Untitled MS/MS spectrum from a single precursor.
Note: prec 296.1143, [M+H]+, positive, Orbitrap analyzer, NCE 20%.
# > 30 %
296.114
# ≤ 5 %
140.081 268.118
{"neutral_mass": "295.1069", "precursor_ion": "C15H14N5O2+", "formula": "C15H13N5O2", "rdbe": "12", "groups": "lactam, aniline nitrogen, benzene ring, pyrimidine", "smiles": "CC1Oc2ccc(Nc3ncnc4[nH]ccc34)cc2NC1=O"}
